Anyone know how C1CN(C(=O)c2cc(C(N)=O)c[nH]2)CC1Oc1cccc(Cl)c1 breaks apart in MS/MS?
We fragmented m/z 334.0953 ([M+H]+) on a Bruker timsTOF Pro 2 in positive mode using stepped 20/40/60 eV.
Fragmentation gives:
70.065 30
92.014 7
94.029 45
120.008 77
125.016 14
137.035 70
141.011 4
146.073 9
153.011 13
181.043 5
196.017 8
198.069 100
224.048 18
291.090 10
317.069 6
334.096 63
CCS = 175.8
